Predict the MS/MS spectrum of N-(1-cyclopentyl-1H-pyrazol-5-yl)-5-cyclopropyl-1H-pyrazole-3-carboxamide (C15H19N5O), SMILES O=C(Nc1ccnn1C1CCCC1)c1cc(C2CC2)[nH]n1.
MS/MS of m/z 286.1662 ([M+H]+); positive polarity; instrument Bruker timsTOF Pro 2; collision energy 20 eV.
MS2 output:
135.0559, 428 <C7H7N2O+>
200.0940, 197 <C10H10N5+>
218.1045, 1000 <C10H12N5O+>
286.1674, 214 <C15H20N5O+>
Collision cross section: 172.6
